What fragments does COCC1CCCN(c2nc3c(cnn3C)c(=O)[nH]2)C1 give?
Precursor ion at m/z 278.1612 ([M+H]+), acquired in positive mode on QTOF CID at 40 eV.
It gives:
96.0816: 20 [C6H10N+]
98.0971: 13 [C6H12N+]
124.0515: 62
149.0468: 100 [C6H5N4O+]
178.0738: 37 [C7H8N5O+]
190.0740: 10 [C8H8N5O+]
192.0893: 65 [C8H10N5O+]
204.0893: 8 [C9H10N5O+]
218.1049: 26 [C10H12N5O+]
246.1360: 22 [C12H16N5O+]
248.1149: 8 [C11H14N5O2+]
278.1619: 96 [C13H20N5O2+]
